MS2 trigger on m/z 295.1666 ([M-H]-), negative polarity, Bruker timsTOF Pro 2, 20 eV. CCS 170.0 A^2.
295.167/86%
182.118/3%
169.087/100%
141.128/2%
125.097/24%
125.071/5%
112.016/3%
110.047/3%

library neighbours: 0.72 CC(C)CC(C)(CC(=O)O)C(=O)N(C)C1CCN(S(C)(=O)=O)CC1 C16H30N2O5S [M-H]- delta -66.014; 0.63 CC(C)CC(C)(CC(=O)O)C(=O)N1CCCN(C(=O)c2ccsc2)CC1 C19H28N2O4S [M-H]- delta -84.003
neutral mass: 296.1736
formula: C15H24N2O4
fragments: 169.087 C9H13O3-; 125.097 C8H13O-; 125.071 C6H9N2O-
smiles: C(C)(C)CC(C)(CC(=O)O)C(=O)N(C)c1c(C)noc1C
